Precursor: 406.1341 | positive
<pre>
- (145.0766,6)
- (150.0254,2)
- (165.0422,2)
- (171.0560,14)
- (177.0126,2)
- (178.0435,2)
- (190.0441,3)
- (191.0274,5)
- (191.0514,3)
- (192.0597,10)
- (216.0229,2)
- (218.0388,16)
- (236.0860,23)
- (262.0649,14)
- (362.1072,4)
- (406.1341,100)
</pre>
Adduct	[M+H]+
Formula	C21H19N5O2S
Groups	amide, benzene ring, morpholine, pyrazole, thiazole
Smiles	c1ccccc1-c1cc(C(=O)Nc2ccc3nc(N4CCOCC4)sc3c2)n[nH]1
Name	N-[2-(morpholin-4-yl)-1,3-benzothiazol-6-yl]-5-phenyl-1H-pyrazole-3-carboxamide
Instrument	Bruker timsTOF Pro 2
Collision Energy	stepped 20/40/60 eV
Ccs	209.6
